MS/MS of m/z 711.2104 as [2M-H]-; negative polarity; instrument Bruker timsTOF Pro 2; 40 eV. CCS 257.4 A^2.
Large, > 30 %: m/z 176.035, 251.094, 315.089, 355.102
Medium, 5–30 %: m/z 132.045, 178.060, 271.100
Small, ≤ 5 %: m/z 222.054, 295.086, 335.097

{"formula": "C15H15F3N4O3", "smiles": "CCn1ncc(NC(=O)NCc2cccc(C(=O)O)c2)c1C(F)(F)F", "name": "3-[({[1-ethyl-5-(trifluoromethyl)-1H-pyrazol-4-yl]carbamoyl}amino)methyl]benzoic acid"}
